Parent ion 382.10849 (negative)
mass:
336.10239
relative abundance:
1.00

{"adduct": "[M+HCOO]-", "neutral_mass": "337.1096", "candidate_formulas": "C15H25ClFNS2 (+0.6 ppm), C15H19N3O4S (+2.0 ppm), C10H20ClN7O2S (+4.5 ppm); 35 CHNOPSFCl formulas within 5 ppm", "formula": "C15H19N3O4S", "smiles": "CS(=O)(=O)C1CCCN(C(=O)c2ccc3[nH]c(=O)[nH]c3c2)CC1", "instrument": "Orbitrap ID-X", "collision_energy": "NCE 20%"}
